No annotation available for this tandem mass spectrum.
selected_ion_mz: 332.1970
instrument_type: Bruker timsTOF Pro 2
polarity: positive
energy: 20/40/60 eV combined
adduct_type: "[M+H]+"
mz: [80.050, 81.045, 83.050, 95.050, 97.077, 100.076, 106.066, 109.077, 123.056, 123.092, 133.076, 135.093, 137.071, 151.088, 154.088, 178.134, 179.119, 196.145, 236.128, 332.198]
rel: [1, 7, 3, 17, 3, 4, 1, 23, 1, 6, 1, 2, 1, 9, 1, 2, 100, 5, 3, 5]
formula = C18H25N3O3
smiles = CCn1cc(C2OCCCC2NC(=O)CCc2ccc(C)o2)cn1
